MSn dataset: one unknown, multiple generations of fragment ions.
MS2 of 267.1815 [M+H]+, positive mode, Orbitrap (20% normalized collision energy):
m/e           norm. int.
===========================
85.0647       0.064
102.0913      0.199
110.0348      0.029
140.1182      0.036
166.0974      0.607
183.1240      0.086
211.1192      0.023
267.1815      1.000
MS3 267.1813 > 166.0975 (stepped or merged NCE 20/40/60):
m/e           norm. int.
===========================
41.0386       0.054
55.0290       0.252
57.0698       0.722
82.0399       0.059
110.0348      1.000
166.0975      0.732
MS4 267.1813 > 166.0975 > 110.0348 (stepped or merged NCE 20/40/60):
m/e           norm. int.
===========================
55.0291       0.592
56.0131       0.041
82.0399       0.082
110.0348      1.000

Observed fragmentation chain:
C13H23N4O2+ -(C5H11NO)-> C8H12N3O+ -(C4H8)-> C4H4N3O+
Q: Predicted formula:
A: C13H22N4O2
Q: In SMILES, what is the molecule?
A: CC(C)Cn1cc(NC(=O)NC2(C)CCOC2)cn1
